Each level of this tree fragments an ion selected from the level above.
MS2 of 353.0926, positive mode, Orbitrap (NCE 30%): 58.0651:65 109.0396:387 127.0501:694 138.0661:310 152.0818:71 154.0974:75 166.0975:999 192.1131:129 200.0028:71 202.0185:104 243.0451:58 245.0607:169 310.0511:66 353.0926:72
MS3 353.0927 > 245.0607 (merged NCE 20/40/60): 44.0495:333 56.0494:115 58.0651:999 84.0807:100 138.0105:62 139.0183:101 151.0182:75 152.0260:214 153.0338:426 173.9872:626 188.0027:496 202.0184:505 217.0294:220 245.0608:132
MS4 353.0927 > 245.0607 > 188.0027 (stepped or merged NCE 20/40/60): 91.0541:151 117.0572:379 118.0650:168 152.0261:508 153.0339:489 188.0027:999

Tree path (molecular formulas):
C16H19Cl2N4O+ -(C5H4N2O)-> C11H15Cl2N2+ -(C3H7N)-> C8H8Cl2N+
Which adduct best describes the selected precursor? [M+H]+. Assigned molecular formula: C16H18Cl2N4O. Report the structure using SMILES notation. Cc1cc(C(=O)N2CCCN(c3ccc(Cl)c(Cl)c3)CC2)n[nH]1.
